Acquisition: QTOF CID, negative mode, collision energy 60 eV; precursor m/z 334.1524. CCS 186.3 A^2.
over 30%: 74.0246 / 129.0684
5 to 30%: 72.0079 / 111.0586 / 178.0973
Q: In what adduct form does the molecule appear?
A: [M-H]-
Q: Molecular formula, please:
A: C15H21N5O4
Q: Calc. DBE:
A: 8
Q: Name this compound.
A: N4-[6-(morpholin-4-yl)pyridin-3-yl]morpholine-2,4-dicarboxamide
Q: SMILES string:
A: NC(=O)C1CN(C(=O)Nc2ccc(N3CCOCC3)nc2)CCO1
